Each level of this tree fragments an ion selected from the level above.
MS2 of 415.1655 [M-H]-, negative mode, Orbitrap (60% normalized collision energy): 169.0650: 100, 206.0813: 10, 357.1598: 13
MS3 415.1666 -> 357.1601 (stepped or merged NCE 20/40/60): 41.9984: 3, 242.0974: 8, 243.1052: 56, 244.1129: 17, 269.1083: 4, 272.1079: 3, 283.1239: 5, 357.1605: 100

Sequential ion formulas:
C25H23N2O4- -(C2H2O2)-> C23H21N2O2-
FORMULA: C25H24N2O4
SMILES: O=C(COc1ccc(-c2ccccc2)cc1)Nc1ccc(C(=O)N2CCOCC2)cc1
NAME: 2-(biphenyl-4-yloxy)-N-[4-(morpholin-4-ylcarbonyl)phenyl]acetamide
